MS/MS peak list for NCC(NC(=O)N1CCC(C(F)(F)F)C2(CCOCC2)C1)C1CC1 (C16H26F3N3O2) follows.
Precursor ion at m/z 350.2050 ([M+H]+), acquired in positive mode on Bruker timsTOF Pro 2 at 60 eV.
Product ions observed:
strong (>30%): 178.0843
medium (5-30%): 84.0813 109.0453 115.0356 135.0420 138.0530 164.0685 224.1263
